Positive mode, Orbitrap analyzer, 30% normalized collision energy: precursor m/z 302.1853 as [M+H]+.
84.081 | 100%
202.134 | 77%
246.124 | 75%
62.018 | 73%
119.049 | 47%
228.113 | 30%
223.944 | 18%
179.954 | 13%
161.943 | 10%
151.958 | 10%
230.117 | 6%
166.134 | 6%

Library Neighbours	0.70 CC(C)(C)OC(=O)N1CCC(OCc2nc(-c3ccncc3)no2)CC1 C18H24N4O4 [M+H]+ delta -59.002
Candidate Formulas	C12H23F4N3O (+1.0 ppm), C14H27ClF3N (-1.3 ppm), C17H23N3O2 (-3.3 ppm); 8 CHNOPSFCl formulas within 5 ppm
Formula	C17H23N3O2
Fragments	246.124 C13H16N3O2+, 202.134 C12H16N3+, 84.081 C5H10N+
Smiles	O=C(c1ccc(C)cc1)N1CCN(C(=O)CN2CCCC2)C1
